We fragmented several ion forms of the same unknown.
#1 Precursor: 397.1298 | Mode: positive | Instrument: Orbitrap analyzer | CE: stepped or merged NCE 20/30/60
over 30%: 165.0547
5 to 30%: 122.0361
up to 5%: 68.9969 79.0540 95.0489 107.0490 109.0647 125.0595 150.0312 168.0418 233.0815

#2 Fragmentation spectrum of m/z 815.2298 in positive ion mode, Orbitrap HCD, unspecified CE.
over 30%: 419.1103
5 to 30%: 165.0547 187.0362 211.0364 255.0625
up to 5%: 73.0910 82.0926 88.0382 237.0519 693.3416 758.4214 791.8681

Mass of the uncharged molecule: 396.1225 from 397.1298 as [M+H]+; 396.1203 from 815.2298 as [2M+Na]+.
1. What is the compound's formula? C22H20O7
2. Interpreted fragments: from the [M+H]+ precursor, 165.0547 C9H9O3+; 150.0312 C8H6O3+; 122.0361 C7H6O2+; 107.0490 C7H7O+
3. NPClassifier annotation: Polyketides / Chromanes
4. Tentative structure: c1(OC)cc(O)cc(C)c1C(=O)OC1(C)C(=O)C=C2C=C(C=CC)OC=C2C1=O
5. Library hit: [7-methyl-6,8-dioxo-3-[(E)-prop-1-enyl]isochromen-7-yl] 4-hydroxy-2-methoxy-6-methylbenzoate
